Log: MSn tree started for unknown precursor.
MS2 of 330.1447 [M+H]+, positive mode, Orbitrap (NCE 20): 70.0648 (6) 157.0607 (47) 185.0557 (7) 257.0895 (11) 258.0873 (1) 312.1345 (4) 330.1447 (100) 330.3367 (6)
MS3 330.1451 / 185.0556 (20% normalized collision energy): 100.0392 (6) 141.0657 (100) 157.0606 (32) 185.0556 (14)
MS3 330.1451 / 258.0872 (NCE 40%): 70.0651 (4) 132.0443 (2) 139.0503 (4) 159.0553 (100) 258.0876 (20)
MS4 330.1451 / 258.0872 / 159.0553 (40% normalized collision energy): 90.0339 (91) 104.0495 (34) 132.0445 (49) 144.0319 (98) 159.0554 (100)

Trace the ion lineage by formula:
C17H20N3O4+, minus C4H8O gives C13H12N3O3+
Question: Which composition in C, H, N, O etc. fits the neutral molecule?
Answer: C17H19N3O4
Question: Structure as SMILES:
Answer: CCC1CN(C(=O)c2nc(OC)cc(OC)n2)c2ccccc2O1
